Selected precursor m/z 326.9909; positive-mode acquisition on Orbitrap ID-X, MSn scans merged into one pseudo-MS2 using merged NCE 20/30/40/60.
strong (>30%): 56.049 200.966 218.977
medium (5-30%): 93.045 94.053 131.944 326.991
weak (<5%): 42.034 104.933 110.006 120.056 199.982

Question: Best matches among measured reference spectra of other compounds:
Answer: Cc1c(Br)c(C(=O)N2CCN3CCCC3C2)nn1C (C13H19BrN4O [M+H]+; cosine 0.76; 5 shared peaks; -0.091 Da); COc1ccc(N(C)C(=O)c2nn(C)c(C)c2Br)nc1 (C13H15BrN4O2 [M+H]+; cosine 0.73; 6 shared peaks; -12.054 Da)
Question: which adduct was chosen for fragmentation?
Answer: [M+H]+
Question: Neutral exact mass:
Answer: 325.9837
Question: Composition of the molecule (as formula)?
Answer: C11H11BrN4OS
Question: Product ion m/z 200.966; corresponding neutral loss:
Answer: C5H6N2S
Question: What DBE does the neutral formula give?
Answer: 8
Question: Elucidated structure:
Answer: Cc1c(Br)c(C(=O)NN=Cc2ccsc2)nn1C
